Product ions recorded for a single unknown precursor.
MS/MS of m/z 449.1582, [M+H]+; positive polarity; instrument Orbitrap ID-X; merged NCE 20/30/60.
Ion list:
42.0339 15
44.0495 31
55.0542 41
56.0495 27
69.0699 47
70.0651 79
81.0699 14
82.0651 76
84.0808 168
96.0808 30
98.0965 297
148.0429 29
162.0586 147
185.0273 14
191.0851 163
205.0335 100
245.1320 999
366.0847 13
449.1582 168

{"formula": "C17H23F3N6O3S", "smiles": "O=S(=O)(N1CCCCCC1)N1CCC(COc2ccc3nnc(C(F)(F)F)n3n2)C1"}
